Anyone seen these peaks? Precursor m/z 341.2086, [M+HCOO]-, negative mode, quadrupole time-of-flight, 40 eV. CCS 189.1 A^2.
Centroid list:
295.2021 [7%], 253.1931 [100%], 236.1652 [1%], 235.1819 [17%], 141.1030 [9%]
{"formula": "C16H28N2O3", "fragments": "253.1931 C14H25N2O2-; 235.1819 C14H23N2O-; 141.1030 C7H13N2O-", "rdbe": "4", "smiles": "CC(=O)NC(CC1CCC1)C(=O)NC1CCC(CO)CC1", "name": "(2R)-3-cyclobutyl-2-acetamido-N-[(1r,4r)-4-(hydroxymethyl)cyclohexyl]propanamide"}
